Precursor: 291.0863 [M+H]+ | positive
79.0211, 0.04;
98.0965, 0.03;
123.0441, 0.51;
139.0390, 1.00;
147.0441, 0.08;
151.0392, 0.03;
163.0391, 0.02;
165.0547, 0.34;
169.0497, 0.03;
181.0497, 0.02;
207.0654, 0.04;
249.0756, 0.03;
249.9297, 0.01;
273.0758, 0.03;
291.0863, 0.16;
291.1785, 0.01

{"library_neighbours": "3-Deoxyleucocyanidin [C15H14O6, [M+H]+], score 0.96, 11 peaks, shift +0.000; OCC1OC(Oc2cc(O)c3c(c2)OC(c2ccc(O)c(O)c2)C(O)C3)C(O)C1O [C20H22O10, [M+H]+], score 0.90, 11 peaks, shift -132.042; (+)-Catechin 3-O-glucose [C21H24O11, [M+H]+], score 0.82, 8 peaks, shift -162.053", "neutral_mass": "290.0790", "formula": "C15H14O6", "np_class": "Shikimates and Phenylpropanoids / Flavonoids / Flavan-3-ols", "smiles": "Oc1cc(O)c2c(c1)OC(c1ccc(O)c(O)c1)C(O)C2", "name": "(+)-catechin", "instrument": "Orbitrap ID-X", "collision_energy": "NCE 15"}
